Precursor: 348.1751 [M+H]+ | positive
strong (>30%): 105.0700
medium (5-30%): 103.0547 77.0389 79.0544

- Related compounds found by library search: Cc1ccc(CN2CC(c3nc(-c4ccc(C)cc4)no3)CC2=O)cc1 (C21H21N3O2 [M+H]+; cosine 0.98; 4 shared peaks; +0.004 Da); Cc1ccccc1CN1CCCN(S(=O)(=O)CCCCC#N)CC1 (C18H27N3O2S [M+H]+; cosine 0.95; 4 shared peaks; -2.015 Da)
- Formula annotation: C18H25N3O2S
- Label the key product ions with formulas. 105.0700 C8H9+; 103.0547 C8H7+; 79.0544 C6H7+; 77.0389 C6H5+
- Diagnostic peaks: 77.0389 = phenyl
- In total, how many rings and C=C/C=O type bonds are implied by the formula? 8
- Structure, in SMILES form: CCN(C1CC1)S(=O)(=O)c1c(C)nn(Cc2ccccc2C)c1C
- Instrument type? Bruker timsTOF Pro 2
- Which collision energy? 60 eV
- CCS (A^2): 180.4
